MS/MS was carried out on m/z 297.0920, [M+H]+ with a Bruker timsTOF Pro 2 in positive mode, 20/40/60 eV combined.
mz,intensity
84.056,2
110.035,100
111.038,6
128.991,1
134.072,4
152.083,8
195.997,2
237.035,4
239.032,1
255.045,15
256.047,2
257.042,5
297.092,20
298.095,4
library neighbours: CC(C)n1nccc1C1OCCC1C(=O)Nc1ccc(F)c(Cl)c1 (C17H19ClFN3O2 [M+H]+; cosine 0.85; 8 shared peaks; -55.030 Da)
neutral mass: 296.0840
formula: C13H14ClFN4O
neutral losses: C3H6 (propene) to 255.045
rdbe: 8
smiles: CC(C)n1ncc(C(=O)Nc2ccc(F)c(Cl)c2)c1N
name: 5-amino-N-(3-chloro-4-fluorophenyl)-1-(propan-2-yl)-1H-pyrazole-4-carboxamide
